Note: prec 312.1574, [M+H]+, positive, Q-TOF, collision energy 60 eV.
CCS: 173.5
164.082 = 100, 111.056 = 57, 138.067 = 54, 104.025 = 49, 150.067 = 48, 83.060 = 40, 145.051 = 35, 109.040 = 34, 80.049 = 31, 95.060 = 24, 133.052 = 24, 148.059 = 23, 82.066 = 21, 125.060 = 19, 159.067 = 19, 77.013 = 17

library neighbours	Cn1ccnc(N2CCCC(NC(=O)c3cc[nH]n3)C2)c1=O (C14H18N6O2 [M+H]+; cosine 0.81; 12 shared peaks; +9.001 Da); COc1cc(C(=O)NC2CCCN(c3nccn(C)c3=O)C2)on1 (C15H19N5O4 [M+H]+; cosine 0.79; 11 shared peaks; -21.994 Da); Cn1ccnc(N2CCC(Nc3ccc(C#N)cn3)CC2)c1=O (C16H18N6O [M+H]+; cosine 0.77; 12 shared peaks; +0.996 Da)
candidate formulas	C15H17N7O (+2.1 ppm), C13H27FNO2PS (+5.5 ppm), C10H17F4N7 (+6.3 ppm), C10H23FN5O3P (-6.8 ppm), C9H22ClN7O3 (+9.2 ppm); 31 CHNOPSFCl formulas within 10 ppm
formula	C15H17N7O
fragments	164.082 C8H10N3O+; 138.067 C6H8N3O+; 111.056 C5H7N2O+
groups	nitrile; piperidine
smiles	Cn1ccnc(N2CCCC(Nc3cnc(C#N)cn3)C2)c1=O
name	5-{[1-(4-methyl-3-oxo-3,4-dihydropyrazin-2-yl)piperidin-3-yl]amino}pyrazine-2-carbonitrile
